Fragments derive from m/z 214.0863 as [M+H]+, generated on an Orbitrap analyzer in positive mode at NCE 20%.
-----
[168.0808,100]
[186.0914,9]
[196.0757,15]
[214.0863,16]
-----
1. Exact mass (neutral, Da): 213.0790
2. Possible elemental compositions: C13H11NO2 (+0.2 ppm), C5H13ClFN5O (-1.1 ppm), C5H15N3O4S (+3.3 ppm), C8H14F3NS (-4.1 ppm), C7H17Cl2N3 (-4.4 ppm); 7 CHNOPSFCl formulas within 5 ppm
3. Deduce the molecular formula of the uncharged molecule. C13H11NO2
4. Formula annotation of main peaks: 196.0757 C13H10NO+; 186.0914 C12H12NO+; 168.0808 C12H10N+
5. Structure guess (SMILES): O=C(O)c1nc2ccccc2cc1C1CC1
